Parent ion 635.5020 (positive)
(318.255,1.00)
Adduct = [2M+H]+
Formula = C19H31N3O
Fragments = 318.255 C19H32N3O+
Instrument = Bruker timsTOF Pro 2
Collision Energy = 20 eV
Ccs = 261.4
